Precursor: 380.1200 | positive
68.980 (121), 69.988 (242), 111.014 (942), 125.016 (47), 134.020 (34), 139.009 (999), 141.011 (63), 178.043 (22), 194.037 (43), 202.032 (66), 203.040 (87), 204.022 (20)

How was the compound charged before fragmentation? [M+H]+. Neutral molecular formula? C18H22ClN3O2S. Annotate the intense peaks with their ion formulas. 202.032 C11H8NOS+, 125.016 C5H5N2S+, 111.014 C5H5NS+. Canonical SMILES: CNCC1CCN(C(=O)c2sc(COc3ccc(Cl)cc3)nc2C)C1. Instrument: Bruker timsTOF Pro 2. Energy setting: 60 eV. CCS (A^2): 195.1.
